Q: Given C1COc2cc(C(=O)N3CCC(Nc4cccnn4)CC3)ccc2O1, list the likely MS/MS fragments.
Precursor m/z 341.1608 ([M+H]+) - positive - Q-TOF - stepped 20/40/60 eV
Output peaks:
  '107.0135': 14
  '135.0448': 15
  '163.0397': 100
  '341.1612': 31
